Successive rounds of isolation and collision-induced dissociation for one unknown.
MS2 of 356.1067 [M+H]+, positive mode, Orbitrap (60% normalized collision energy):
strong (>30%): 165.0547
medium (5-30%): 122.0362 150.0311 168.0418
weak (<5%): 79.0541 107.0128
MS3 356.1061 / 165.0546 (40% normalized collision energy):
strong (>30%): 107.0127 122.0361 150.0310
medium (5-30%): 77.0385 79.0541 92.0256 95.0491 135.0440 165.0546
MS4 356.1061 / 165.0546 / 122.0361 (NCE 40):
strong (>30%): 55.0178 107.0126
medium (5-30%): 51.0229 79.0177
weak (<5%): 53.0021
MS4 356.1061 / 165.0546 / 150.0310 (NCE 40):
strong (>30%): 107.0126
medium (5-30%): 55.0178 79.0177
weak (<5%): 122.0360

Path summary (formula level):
C18H18N3O3S+, minus C9H9N3S gives C9H9O3+, minus C2H3O gives C7H6O2+
C18H18N3O3S+, minus C9H9N3S gives C9H9O3+, minus CH3 gives C8H6O3+
formula: C18H17N3O3S
smiles: COc1cccc(OC)c1C(=O)Nc1nnc(-c2ccccc2C)s1
